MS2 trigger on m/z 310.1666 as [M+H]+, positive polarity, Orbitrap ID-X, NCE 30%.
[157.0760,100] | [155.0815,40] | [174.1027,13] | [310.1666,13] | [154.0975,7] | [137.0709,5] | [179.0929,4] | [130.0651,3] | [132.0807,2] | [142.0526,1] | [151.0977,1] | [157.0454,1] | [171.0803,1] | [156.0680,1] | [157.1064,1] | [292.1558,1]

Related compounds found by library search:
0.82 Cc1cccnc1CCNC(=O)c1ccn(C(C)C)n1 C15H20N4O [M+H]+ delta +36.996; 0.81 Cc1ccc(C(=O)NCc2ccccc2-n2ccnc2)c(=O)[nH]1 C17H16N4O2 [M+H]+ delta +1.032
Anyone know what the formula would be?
C17H19N5O
Give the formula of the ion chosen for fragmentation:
C17H20N5O+
Assign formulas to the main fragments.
174.1027 C10H12N3+, 157.0760 C10H9N2+, 154.0975 C7H12N3O+
Proposed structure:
Cc1[nH]c2ccccc2c1C=NNC(=O)c1cc(C(C)C)[nH]n1
